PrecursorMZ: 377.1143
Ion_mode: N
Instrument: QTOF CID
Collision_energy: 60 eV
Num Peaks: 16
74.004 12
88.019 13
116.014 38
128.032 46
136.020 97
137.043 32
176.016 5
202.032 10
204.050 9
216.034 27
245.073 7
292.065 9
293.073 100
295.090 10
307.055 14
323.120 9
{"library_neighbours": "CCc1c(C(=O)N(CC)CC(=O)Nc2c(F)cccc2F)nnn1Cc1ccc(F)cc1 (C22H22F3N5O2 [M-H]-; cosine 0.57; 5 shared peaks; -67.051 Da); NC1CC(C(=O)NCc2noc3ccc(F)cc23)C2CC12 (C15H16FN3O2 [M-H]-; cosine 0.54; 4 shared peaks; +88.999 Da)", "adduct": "[M-H]-", "formula": "C19H20F2N2O2S", "precursor_ion": "C19H19F2N2O2S-", "fragments": "136.020 C7H3FNO-, 128.032 C6H4F2N-, 116.014 C7H2NO-", "smiles": "CCN(CC(=O)Nc1c(F)cccc1F)C(=O)c1csc2c1CCCC2"}
